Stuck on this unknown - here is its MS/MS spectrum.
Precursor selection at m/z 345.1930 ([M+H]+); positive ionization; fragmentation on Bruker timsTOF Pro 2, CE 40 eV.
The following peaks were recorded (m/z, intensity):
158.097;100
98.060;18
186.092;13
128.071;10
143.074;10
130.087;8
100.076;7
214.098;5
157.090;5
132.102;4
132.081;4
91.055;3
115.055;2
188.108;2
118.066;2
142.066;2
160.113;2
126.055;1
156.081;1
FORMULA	C18H24N4O3
SMILES	COCC1COCCN1C(=O)Cc1nnn(-c2ccc(C)cc2)c1C
